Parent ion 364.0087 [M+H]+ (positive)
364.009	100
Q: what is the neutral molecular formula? C15H11BrFN3O2. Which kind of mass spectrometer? Orbitrap ID-X. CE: NCE 20%.
